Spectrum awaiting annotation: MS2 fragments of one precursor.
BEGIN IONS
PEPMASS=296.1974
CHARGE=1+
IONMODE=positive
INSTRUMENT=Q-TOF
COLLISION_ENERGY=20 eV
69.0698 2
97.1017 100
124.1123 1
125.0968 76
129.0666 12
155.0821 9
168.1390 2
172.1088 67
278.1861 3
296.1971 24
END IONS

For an [M+H]+ ion, the uncharged species has mass 296.1974 - 1.0073 = 295.1901 Da.
Mass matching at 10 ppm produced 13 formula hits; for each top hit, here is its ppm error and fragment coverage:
C8H25N9OS -0.5 ppm, 96%
C15H25N3O3 +1.8 ppm, 100%
C13H30NO4P -3.8 ppm, 66%
C9H26N7O2P +5.3 ppm, 97%
C8H22FN9O2 +7.0 ppm, 97%
Looks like C15H25N3O3 is the answer: fragments fit, +1.8 ppm, RDBE 5.
Observed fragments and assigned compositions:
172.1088 C7H14N3O2+, loss of C8H12O
155.0821 C7H11N2O2+, loss of C8H15NO
129.0666 C5H9N2O2+, loss of C10H17NO
125.0968 C8H13O+, loss of C7H13N3O2
97.1017 C7H13+, loss of C8H13N3O3
Each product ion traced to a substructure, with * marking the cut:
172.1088 *NC(C)c1nc(CCOC)no1
155.0821 *C(C)c1nc(CCOC)no1
129.0666 *c1nc(CCOC)no1
125.0968 *C(=O)CC1CCCCC1
Taken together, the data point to 2-cyclohexyl-N-{1-[3-(2-methoxyethyl)-1,2,4-oxadiazol-5-yl]ethyl}acetamide (C15H25N3O3; O(C)CCc1noc(C(C)NC(=O)CC2CCCCC2)n1).
